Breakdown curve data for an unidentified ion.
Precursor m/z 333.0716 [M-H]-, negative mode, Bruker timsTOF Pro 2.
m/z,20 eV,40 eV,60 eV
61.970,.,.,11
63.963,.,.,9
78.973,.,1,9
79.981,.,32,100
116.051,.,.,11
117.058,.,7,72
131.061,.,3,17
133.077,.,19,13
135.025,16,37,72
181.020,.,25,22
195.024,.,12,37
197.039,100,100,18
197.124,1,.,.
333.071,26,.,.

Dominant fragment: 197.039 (C8H9N2O2S-) at low energy, 79.981 (H2NO2S-) at high energy.
fragments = 197.039 C8H9N2O2S-, 135.025 C8H4FO-, 117.058 C8H7N-, 116.051 C8H6N-, 79.981 H2NO2S-, 61.970 NOS-
formula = C16H15FN2O3S
smiles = NS(=O)(=O)c1ccc2c(c1)N(C(=O)Cc1ccccc1F)CC2
name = 1-[2-(2-fluorophenyl)acetyl]-2,3-dihydro-1H-indole-6-sulfonamide
